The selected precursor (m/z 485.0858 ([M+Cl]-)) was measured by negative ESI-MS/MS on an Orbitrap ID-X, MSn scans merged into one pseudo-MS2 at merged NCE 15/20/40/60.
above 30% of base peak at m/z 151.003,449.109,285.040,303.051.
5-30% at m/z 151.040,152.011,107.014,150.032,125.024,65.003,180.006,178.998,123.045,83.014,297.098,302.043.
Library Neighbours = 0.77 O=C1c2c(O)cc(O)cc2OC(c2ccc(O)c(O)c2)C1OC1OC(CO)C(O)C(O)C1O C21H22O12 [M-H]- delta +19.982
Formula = C21H22O11
Fragments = 449.109 C21H21O11-, 303.051 C15H11O7-, 285.040 C15H9O6-, 152.011 C7H4O4-, 151.040 C8H7O3-, 151.003 C7H3O4-, 150.032 C8H6O3-, 107.014 C6H3O2-
Class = Flavonoids / Flavonoid glycosides
Smiles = CC1OC(OC2C(=O)c3c(O)cc(O)cc3OC2c2ccc(O)c(O)c2)C(O)C(O)C1O
